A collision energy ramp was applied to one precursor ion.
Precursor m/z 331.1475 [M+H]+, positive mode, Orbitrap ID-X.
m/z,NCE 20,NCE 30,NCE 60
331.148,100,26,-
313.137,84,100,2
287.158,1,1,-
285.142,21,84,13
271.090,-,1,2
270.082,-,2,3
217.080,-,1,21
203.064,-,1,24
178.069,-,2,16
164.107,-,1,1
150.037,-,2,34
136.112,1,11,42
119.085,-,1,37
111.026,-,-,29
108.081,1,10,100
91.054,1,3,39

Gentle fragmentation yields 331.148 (C18H23N2O2S+) as the main ion, while stronger fragmentation makes 108.081 (C7H10N+) the main ion.
FRAGMENTS: 313.137 C18H21N2OS+, 285.142 C17H21N2S+, 217.080 C12H13N2S+, 203.064 C11H11N2S+, 178.069 C10H12NS+, 150.037 C8H8NS+, 108.081 C7H10N+, 91.054 C7H7+
FORMULA: C18H22N2O2S
SMILES: CCCC1CC(C)(c2csc(Nc3ccc(C)cc3)n2)OC1=O
